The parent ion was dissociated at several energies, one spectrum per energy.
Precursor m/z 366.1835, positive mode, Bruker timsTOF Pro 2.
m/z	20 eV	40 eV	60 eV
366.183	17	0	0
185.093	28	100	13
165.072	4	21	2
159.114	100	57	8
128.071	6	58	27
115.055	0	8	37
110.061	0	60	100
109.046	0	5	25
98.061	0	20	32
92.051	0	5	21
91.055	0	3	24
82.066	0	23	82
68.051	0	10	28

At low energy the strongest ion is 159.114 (C7H15N2O2+), but at high energy 110.061 (C6H8NO+) outgrows it.
{"adduct": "[M+H]+", "formula": "C18H24FN3O4", "smiles": "c1(CNC(=O)N2CC(O)C(CC(=O)NC)C2)cccc(OC2CC2)c1F"}
